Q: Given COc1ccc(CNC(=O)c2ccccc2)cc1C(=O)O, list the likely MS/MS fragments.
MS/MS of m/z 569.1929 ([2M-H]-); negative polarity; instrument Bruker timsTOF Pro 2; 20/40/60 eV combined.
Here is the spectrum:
intense (30-100%)	284.0932 [C16H14NO4-], 210.0924 [C14H12NO-], 120.0458 [C7H6NO-]
moderate (5-30%)	240.1030 [C15H14NO2-], 119.0504 [C8H7O-]
faint (0-5%)	238.0860 [C15H12NO2-]
CCS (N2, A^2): 225.8
